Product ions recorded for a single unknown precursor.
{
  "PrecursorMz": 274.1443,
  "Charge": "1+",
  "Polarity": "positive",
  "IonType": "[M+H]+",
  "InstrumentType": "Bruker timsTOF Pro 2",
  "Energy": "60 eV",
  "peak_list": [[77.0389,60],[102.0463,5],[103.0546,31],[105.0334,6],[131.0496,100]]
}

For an [M+H]+ ion, the uncharged species has mass 274.1443 - 1.0073 = 273.1370 Da.
formula_candidates=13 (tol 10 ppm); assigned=C16H19NO3; error=+1.9 ppm; rdbe=8
Candidate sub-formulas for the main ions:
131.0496 C9H7O+, loss of C7H13NO2
105.0334 C7H5O+, loss of C9H15NO2
103.0546 C8H7+, loss of C8H13NO3
102.0463 C8H6+, loss of C8H14NO3
77.0389 C6H5+, loss of C10H15NO3; phenyl
Which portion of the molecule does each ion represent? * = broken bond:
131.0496 *Cc1cc2ccccc2o1
The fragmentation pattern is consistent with CC1(C(=O)O)CCN(Cc2cc3ccccc3o2)CC1, formula C16H19NO3.
